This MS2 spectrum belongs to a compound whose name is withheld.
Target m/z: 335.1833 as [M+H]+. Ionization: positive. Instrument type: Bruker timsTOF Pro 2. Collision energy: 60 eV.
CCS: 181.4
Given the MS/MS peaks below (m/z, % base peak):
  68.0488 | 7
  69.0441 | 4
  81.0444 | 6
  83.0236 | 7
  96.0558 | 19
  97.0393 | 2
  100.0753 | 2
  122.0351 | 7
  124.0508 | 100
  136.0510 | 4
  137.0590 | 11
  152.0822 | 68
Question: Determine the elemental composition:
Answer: C15H22N6O3
Question: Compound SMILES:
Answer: CCc1cc(NC(=O)N2CC(OC)CC2c2nc(C)no2)n(C)n1
